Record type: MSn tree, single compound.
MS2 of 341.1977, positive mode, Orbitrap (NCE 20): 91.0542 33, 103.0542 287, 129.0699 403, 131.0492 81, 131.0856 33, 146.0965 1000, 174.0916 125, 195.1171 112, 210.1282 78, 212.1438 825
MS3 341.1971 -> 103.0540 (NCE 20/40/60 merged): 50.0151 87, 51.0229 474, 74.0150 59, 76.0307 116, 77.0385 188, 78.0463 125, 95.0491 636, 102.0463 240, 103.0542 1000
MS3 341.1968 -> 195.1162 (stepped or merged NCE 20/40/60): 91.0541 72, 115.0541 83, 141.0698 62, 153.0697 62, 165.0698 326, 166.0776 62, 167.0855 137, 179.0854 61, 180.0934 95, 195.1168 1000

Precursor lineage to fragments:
C19H25N4O2+ -(C11H18N4O2)-> C8H7+
Question: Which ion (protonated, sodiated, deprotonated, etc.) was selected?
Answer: [M+H]+
Question: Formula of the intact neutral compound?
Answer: C19H24N4O2
Question: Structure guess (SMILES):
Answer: O=C(NC1CC1)C(c1ccccc1)n1cc(C2(O)CCCCC2)nn1
